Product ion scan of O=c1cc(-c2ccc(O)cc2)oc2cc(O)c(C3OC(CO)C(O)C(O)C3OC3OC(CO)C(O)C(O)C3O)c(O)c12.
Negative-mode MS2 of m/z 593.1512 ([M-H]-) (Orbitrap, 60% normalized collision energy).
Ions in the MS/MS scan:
Big peaks, above 30% of base peak at m/z 293.0446 [C17H9O5-] / 59.0132 [C2H3O2-].
Mid-size peaks, 5-30% at m/z 311.0553 [C17H11O6-] / 283.0603 [C16H11O5-] / 282.0526 [C16H10O5-] / 281.0448 [C16H9O5-] / 269.0447 [C15H9O5-] / 101.0238 [C4H5O3-] / 89.0238 [C3H5O3-] / 71.0132 [C3H3O2-].
Small peaks, below 5% at m/z 335.0551 [C19H11O6-] / 323.0554 [C18H11O6-] / 295.0603 [C17H11O5-] / 175.0029 [C9H3O4-] / 113.0238 [C5H5O3-] / 85.0289 [C4H5O2-].
